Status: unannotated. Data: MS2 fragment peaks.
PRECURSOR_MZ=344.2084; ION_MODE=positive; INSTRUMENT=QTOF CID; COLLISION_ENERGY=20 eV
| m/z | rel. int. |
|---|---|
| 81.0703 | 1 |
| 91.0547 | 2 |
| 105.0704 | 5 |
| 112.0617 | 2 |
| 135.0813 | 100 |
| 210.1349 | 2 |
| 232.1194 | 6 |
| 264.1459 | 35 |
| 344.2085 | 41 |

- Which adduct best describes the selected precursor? [M+H]+
- Molecular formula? C18H25N5O2
- What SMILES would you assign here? COCc1ccc(Cn2nnnc2N2CCOC3(CCCC3)C2)cc1
